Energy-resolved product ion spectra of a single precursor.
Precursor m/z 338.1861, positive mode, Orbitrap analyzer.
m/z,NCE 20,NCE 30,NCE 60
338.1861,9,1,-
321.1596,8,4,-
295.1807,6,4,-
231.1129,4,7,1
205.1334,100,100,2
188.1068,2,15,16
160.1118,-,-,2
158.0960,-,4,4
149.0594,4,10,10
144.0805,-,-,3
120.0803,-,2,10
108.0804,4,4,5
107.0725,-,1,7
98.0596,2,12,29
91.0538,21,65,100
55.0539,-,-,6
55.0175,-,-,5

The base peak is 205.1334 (C12H17N2O+) when the collision energy is low and 91.0538 (C7H7+) when it is high.
{"adduct": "[M+H]+", "formula": "C20H23N3O2", "smiles": "c1cc(C)ccc1N1CC(CNC(=O)NCc2ccccc2)CC1=O"}
